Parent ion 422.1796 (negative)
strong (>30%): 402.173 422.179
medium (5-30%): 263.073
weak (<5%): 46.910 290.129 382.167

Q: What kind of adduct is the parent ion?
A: [M-H]-
Q: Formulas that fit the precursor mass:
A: C26H22FN5 (+2.3 ppm), C20H24F3N5O2 (-3.2 ppm), C14H32ClF2N5O3S (-3.2 ppm); 55 CHNOPSFCl formulas within 5 ppm
Q: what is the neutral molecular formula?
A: C20H24F3N5O2
Q: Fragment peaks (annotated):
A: 402.173 C20H22F2N5O2-, 382.167 C20H21FN5O2-
Q: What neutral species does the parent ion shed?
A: FH (hydrogen fluoride) to 402.173
Q: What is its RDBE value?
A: 10
Q: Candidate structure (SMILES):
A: Fc1ccc(NC(=O)CN2CCCCC2C)cc1NC(=O)c1cnn(C)c1C(F)F
Q: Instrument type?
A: Orbitrap ID-X
Q: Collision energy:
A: NCE 20%
